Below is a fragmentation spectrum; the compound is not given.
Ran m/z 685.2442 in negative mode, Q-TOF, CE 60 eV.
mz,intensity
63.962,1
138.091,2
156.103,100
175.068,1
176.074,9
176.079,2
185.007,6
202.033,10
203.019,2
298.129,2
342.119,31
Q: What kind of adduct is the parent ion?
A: [2M-H]-
Q: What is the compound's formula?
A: C16H22FNO4S
Q: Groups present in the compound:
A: carboxylic acid, sulfonamide, benzene ring, aryl fluoride
Q: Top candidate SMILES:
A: Cc1cc(F)ccc1CS(=O)(=O)NC1CCCCC1CC(=O)O
